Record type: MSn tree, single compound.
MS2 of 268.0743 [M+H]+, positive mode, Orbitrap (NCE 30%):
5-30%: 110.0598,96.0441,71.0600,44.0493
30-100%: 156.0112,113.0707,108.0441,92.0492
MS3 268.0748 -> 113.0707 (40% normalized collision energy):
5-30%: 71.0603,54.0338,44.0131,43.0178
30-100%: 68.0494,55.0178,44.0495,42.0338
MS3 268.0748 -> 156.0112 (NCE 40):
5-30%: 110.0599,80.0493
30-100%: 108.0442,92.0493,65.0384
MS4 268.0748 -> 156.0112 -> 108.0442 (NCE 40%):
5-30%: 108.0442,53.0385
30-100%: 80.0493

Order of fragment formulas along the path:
C11H14N3O3S+ -(C6H5NO2S)-> C5H9N2O+
C11H14N3O3S+ -(C5H8N2O)-> C6H6NO2S+ -(OS)-> C6H6NO+
1. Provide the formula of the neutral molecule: C11H13N3O3S
2. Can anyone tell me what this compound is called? sulfisoxazole
3. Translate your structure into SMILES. Cc1noc(NS(=O)(=O)c2ccc(N)cc2)c1C
